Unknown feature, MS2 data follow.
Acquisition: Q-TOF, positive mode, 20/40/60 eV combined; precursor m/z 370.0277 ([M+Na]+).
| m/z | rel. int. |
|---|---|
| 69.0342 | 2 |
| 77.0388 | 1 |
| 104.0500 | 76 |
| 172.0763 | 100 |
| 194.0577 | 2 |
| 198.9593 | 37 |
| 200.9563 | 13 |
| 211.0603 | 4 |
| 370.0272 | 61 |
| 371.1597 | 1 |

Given [M+Na]+, one obtains M = 370.0277 - 22.9892 = 347.0385 Da.
Exam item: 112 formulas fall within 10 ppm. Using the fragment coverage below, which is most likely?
C10H13F4N3O2S2 -0.2 ppm, 100%
C17H14ClNO3S +0.5 ppm, 100%
C12H11F2N3O5S -0.8 ppm, 100%
C9H14N7O2PS2 -0.9 ppm, 100%
C16H14NO4PS +1.0 ppm, 100%
Tie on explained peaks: C17H14ClNO3S vs C10H13F4N3O2S2. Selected C17H14ClNO3S at +0.5 ppm, RDBE 11.
Working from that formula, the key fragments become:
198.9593 C6H5ClNaO2S+, loss of C11H9NO
172.0763 C11H10NO+, loss of C6H4ClNaO2S
Substructures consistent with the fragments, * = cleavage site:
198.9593 *S(=O)(=O)c1ccccc1Cl
172.0763 *Cc1nc(-c2ccccc2)oc1C
Solution: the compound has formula C17H14ClNO3S and SMILES Cc1oc(-c2ccccc2)nc1CS(=O)(=O)c1ccccc1Cl.
